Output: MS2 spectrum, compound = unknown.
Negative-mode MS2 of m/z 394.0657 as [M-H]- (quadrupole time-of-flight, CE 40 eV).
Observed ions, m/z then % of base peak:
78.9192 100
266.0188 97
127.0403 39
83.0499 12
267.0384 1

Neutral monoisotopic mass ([M-H]-): 394.0657 + 1.0073 = 395.0730 Da
Allowing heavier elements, C18H22BrNO4 fits at -0.6 ppm (RDBE 8).
Fragment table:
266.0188 C12H13BrNO-, loss of C6H8O3
127.0403 C6H7O3-, loss of C12H14BrNO
83.0499 C5H7O-, loss of C13H14BrNO3
78.9192 Br-, loss of C18H21NO4; bromide
Fragments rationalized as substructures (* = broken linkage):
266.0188 *N1CC2(CCOCC2)c2ccc(Br)cc21
127.0403 *C(=O)CC(C)(C)C(=O)O
Final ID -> CC(C)(CC(=O)N1CC2(CCOCC2)c2ccc(Br)cc21)C(=O)O | C18H22BrNO4
